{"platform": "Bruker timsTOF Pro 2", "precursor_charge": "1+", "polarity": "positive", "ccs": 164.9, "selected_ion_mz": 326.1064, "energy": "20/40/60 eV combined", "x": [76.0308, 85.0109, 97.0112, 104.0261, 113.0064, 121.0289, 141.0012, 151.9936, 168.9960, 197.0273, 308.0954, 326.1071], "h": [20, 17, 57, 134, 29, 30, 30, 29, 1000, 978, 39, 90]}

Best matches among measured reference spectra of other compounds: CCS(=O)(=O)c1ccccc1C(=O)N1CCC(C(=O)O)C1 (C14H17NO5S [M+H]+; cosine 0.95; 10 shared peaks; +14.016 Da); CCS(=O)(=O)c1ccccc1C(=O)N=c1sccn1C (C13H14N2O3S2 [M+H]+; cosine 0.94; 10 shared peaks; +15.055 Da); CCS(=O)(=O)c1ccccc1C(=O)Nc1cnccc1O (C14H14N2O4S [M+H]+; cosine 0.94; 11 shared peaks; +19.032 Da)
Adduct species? [M+H]+
Formula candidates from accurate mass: C9H18F3NO8 (+2.1 ppm), C15H19NO5S (+2.2 ppm), C10H17F2N5O3S (-8.9 ppm); 57 CHNOPSFCl formulas within 10 ppm
Formula: C15H19NO5S
What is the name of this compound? 1-[2-(ethanesulfonyl)benzoyl]piperidine-3-carboxylic acid
Give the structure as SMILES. S(=O)(=O)(CC)c1ccccc1C(=O)N1CCCC(C(=O)O)C1
